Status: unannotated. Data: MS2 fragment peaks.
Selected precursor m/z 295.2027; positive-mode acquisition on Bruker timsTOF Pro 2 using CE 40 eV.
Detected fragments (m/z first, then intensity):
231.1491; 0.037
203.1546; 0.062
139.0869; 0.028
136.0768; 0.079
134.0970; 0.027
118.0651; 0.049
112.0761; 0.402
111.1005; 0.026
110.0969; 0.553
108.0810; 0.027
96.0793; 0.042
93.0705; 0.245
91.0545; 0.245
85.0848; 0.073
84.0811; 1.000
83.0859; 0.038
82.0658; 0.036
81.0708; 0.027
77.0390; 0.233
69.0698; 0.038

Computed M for [M+H]+: 295.2027 - 1.0073 = 294.1954
10 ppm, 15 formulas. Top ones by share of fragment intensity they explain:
C16H26N2O3 +3.7 ppm, 95%
C14H23FN6 -4.8 ppm, 81%
C10H27N6O2P +7.2 ppm, 67%
C11H24F2N6O -8.6 ppm, 67%
C9H23FN8O2 +8.9 ppm, 66%
m/z 136.0768 fits C16H26N2O3 (as C8H10NO+) and rules out C14H23FN6.
Final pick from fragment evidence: C16H26N2O3, at +3.7 ppm, RDBE 5.
Peak-by-peak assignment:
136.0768 C8H10NO+, loss of C8H17NO2
112.0761 C6H10NO+, loss of C10H17NO2
110.0969 C7H12N+, loss of C9H15NO3
93.0705 C7H9+, loss of C9H18N2O3
91.0545 C7H7+, loss of C9H20N2O3
84.0811 C5H10N+, loss of C11H17NO3; tetrahydropyridinium (piperidine type)
77.0390 C6H5+, loss of C10H22N2O3
Likely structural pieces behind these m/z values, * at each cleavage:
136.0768 *C(=O)NC1CC(*)C12CCC2
112.0761 *C1(C)CCCNC1=O
110.0969 *NC1CC(*)C12CCC2
93.0705 *C1CC(*)C12CCC2
Best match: CCOC1CC(NC(=O)C2(C)CCCNC2=O)C12CCC2 [C16H26N2O3]
